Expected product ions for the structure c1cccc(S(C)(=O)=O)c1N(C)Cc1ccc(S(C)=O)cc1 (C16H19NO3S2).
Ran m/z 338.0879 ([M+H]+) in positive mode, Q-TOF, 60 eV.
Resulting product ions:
major (> 30 %): 107.050
moderate (5–30 %): 77.040 [C6H5+] / 91.056 [C7H7+] / 118.066 [C8H8N+] / 180.082
minor (≤ 5 %): 79.055 [C6H7+] / 137.043 [C8H9S+] / 194.097 [C14H12N+]
Collision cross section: 175.1
